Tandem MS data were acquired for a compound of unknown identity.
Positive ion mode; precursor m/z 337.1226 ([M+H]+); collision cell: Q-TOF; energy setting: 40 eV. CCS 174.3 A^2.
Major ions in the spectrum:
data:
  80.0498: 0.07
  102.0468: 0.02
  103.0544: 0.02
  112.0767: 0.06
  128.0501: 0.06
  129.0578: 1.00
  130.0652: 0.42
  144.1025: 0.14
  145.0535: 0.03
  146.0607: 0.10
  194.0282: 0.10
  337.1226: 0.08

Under [M+H]+, neutral M equals 337.1226 - 1.0073 = 336.1153 Da.
Taking C16H20N2O4S from the 79 candidates at 10 ppm (+2.8 ppm error, RDBE 8).
Diagnostic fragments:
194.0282 C9H8NO2S+, loss of C7H13NO2
144.1025 C7H14NO2+, loss of C9H7NO2S
130.0652 C9H8N+, loss of C7H13NO4S
129.0578 C9H7N+, loss of C7H14NO4S
128.0501 C9H6N+, loss of C7H15NO4S
112.0767 C6H10NO+, loss of C10H11NO3S
80.0498 C5H6N+, loss of C11H15NO4S
Pieces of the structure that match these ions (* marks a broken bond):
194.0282 *S(=O)(=O)c1cccc2ncccc12
144.1025 *N1CC(OC)CC1COC
130.0652 *c1cccc2ncccc12
129.0578 *c1cccc2ncccc12
Compound: COCC1CC(OC)CN1S(=O)(=O)c1cccc2ncccc12; Formula: C16H20N2O4S
